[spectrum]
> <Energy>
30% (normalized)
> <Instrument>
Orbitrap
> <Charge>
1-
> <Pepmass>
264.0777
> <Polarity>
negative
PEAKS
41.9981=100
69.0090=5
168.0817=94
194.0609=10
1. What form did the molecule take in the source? [M-H]-
2. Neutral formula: C15H11N3O2
3. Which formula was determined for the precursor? C15H10N3O2-
4. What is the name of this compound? DHODH-IN-11
5. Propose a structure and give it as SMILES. N#CC(=NO)C(=O)Nc1ccc(-c2ccccc2)cc1
